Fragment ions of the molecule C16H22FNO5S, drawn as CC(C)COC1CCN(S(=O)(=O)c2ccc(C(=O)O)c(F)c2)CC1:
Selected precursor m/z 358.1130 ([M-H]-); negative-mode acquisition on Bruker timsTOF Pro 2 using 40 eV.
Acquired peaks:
75.0255 (9)
94.0226 (19) C6H3F-
138.9863 (68) C6H3O2S-
157.9839 (26) C6H3FO2S-
158.9912 (25)
158.9986 (10)
220.0392 (8)
220.0428 (10) C11H10NO2S-
220.0471 (20)
220.1009 (21) C9H18NO3S-
294.1176 (100)
314.1229 (60) C15H21FNO3S-
CCS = 187.8
